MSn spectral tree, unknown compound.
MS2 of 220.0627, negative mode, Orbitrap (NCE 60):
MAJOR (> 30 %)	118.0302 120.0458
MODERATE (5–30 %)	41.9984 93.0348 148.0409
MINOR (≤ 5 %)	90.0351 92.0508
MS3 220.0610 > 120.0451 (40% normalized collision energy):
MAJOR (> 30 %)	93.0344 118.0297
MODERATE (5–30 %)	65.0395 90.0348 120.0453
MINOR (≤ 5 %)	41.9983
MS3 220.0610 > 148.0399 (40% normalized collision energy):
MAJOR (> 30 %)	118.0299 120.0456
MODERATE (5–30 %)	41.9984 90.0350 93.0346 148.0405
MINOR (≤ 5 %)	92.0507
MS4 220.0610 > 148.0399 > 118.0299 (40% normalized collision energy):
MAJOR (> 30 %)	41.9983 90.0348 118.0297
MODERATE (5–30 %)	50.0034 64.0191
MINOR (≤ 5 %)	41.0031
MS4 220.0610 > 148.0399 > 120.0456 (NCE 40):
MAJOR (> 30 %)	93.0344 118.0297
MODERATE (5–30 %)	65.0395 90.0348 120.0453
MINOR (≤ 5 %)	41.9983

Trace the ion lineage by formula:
C11H10NO4- -(C4H4O3)-> C7H6NO-
C11H10NO4- -(C3H4O2)-> C8H6NO2- -(CH2O)-> C7H4NO-
C11H10NO4- -(C3H4O2)-> C8H6NO2- -(CO)-> C7H6NO-
- What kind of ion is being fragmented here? [M-H]-
- Which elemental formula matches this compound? C11H11NO4
- Structure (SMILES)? N1(CCC(=O)O)C(=O)COc2ccccc21
